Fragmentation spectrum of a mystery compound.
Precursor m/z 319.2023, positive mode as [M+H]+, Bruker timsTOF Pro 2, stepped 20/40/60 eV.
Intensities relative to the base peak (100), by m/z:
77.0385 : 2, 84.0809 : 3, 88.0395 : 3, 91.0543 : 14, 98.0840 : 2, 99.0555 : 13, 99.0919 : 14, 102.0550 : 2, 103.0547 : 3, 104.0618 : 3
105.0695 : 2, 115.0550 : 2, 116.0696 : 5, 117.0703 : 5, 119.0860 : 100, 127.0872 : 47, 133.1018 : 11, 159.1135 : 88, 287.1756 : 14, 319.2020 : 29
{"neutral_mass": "318.1943", "precursor_ion": "C18H27N2O3+", "fragments": "287.1756 C17H23N2O2+, 159.1135 C7H15N2O2+, 133.1018 C10H13+, 127.0872 C6H11N2O+, 119.0860 C9H11+, 99.0919 C5H11N2+, 99.0555 C4H7N2O+, 91.0543 C7H7+", "neutral_losses": "CH4O (methanol) to 287.1756", "diagnostic_ions": "91.0543 = benzyl/tropylium", "formula": "C18H26N2O3", "rdbe": "7", "groups": "amide; methoxy; carbamate; benzene ring", "smiles": "COC(=O)N1CCCN(C(=O)CCc2ccc(C)cc2C)CC1"}
